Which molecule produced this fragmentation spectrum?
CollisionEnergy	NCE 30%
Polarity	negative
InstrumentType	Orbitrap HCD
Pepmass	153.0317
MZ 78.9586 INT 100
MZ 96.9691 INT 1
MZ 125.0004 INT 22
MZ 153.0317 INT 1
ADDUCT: [M-H]-
FORMULA: C4H11O4P
SMILES: CCOP(=O)(O)OCC
NAME: diethyl hydrogen phosphate
